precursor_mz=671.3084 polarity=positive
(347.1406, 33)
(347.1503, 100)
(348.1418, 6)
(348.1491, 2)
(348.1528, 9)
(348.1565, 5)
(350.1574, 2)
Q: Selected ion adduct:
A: [2M+Na]+
Q: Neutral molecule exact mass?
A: 324.1586
Q: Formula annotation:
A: C18H20N4O2
Q: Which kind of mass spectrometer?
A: Bruker timsTOF Pro 2
Q: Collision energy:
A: stepped 20/40/60 eV
Q: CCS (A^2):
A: 263.6
